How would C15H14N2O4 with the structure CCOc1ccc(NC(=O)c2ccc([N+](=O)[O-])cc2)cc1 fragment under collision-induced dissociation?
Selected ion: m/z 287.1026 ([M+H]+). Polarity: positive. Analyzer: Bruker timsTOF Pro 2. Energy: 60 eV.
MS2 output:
{"mz": [75.024,76.031,80.050,81.034,92.026,104.026,108.044,120.022,167.073,184.077], "intensity": [2.7,58.1,3.1,2.8,38.6,100.0,14.1,4.2,2.1,2.1], "annotation": ["C6H3+","C6H4+","C5H6N+","","C6H4O+","C7H4O+","C6H6NO+","C7H4O2+","C12H9N+","C12H10NO+"]}
Ion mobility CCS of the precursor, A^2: 171.2
